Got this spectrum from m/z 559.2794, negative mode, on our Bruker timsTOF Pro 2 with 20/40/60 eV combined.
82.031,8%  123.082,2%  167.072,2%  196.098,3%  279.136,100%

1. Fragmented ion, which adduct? [2M-H]-
2. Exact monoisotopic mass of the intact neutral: 280.1423
3. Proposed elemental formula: C14H20N2O4
4. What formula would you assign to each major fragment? 279.136 C14H19N2O4-, 82.031 C4H4NO-
5. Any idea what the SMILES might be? O=C(CC1CCC(C(=O)O)CC1)NCc1nocc1C
